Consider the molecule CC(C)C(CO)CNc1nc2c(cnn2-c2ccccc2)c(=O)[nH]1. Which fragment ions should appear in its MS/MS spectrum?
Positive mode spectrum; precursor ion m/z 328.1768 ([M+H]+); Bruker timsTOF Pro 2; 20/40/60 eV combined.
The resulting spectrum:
129.0454 6
131.0609 2
144.0539 3
156.0564 6
158.0720 5
183.0672 6
186.0673 10
211.0624 30
212.0557 6
228.0890 17
240.0890 27
310.1671 9
328.1784 100
